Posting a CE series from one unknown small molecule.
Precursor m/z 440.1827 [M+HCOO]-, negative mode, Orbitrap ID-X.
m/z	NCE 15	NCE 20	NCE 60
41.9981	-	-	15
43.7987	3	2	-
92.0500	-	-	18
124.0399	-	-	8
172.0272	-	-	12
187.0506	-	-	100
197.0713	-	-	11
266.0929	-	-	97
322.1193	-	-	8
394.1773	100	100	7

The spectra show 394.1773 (C22H24N3O4-) as the strongest signal at low energy, with 187.0506 (C10H7N2O2-) taking its place at high energy.
1. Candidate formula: C22H25N3O4
2. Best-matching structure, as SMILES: c1ccncc1C(=O)Nc1cccc(C(=O)NC2CC(OCC)C23CCCO3)c1
